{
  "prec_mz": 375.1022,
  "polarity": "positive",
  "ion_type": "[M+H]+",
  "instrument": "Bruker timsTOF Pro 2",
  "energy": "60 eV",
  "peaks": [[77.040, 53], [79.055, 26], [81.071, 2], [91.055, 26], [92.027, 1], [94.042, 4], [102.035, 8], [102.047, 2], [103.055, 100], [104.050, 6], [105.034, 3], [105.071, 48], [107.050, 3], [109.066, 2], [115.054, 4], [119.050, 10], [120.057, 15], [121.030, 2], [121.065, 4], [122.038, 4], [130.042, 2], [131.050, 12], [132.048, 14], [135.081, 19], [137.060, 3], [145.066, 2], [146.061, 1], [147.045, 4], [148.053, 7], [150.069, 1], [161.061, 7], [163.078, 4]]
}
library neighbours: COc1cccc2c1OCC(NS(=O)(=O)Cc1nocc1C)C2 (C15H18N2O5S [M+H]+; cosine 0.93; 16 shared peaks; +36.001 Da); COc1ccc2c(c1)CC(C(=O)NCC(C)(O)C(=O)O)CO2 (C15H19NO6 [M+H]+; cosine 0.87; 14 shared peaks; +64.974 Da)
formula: C18H18N2O5S
groups: methoxy, sulfonamide, benzene ring
smiles: COc1cccc2c1OCC(NS(=O)(=O)Cc1noc3ccccc13)C2
name: 1-(1,2-benzoxazol-3-yl)-N-(8-methoxy-3,4-dihydro-2H-1-benzopyran-3-yl)methanesulfonamide
